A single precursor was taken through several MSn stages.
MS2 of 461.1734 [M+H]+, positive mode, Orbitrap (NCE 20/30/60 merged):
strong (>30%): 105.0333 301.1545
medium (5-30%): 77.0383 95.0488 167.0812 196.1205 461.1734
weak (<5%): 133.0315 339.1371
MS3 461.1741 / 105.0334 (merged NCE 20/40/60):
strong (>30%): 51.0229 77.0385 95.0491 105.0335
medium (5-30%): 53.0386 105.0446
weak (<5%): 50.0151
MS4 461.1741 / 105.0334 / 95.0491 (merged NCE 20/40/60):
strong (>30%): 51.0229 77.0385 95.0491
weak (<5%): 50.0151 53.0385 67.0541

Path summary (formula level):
C23H29N2O6S+, minus C16H24N2O5S gives C7H5O+
Which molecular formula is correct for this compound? C23H28N2O6S. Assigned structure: CCOc1cc(NC(=O)c2ccccc2)c(OCC)cc1NC(=O)CC1CCS(=O)(=O)C1.
